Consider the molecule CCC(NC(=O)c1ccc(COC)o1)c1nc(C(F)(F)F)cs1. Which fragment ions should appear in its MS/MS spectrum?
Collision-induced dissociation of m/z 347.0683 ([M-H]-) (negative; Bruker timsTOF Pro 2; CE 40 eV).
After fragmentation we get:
- > 30 %: 81.9759,131.9728,151.9789
- ≤ 5 %: 111.0455,124.9677
Collision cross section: 179.3
